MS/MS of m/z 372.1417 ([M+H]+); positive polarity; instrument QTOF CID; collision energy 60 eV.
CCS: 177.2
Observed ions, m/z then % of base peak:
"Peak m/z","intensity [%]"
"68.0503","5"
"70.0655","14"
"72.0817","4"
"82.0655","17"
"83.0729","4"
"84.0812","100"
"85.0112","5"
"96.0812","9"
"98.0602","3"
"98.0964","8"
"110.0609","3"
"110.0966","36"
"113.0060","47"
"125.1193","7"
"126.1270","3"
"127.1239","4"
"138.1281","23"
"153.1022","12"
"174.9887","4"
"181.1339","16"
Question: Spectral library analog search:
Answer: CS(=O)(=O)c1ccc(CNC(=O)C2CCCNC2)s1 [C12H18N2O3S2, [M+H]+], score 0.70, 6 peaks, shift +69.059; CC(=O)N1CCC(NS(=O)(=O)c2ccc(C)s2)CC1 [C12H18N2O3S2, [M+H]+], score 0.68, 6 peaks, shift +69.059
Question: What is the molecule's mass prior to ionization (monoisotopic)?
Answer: 371.1337
Question: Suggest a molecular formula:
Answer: C16H25N3O3S2
Question: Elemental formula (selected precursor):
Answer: C16H26N3O3S2+
Question: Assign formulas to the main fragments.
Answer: 138.1281 C9H16N+, 110.0966 C7H12N+, 84.0812 C5H10N+
Question: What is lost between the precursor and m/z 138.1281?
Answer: C7H10N2O3S2
Question: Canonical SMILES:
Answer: CC1C(N2CCCC2)CCN1C(=O)NCc1ccc(S(C)(=O)=O)s1
